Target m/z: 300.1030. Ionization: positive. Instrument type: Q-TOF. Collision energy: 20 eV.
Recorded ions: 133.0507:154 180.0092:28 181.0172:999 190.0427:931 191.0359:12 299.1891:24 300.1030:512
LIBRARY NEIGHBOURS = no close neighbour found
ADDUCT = [M+Na]+
NEUTRAL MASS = 277.1136
FORMULA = C15H19NO2S
GROUPS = benzene ring
SMILES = Cc1ccc(C)c(CS(=O)Cc2nc(C)c(C)o2)c1
NAME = 2-{[(2,5-dimethylphenyl)methanesulfinyl]methyl}-4,5-dimethyl-1,3-oxazole
